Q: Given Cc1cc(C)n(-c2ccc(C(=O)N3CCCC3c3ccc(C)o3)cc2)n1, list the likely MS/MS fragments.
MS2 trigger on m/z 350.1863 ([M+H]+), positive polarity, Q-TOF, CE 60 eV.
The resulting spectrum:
  peak_mz Intensity       Ion
-----------------------------
  199.087      0.44 C12H11N2O+
  172.100      1.00 C11H12N2+
  171.092      0.51 C11H11N2+
  170.084      0.14 C11H10N2+
  169.077      0.10  C11H9N2+
  156.069      0.19  C10H8N2+
  155.062      0.10  C10H7N2+
  144.081      0.16  C10H10N+
  132.069      0.18
  130.066      0.71    C9H8N+
  128.060      0.17
  117.064      0.11
  115.055      0.14     C9H7+
  103.055      0.34     C8H7+
   91.055      0.13     C7H7+
   77.039      0.10     C6H5+
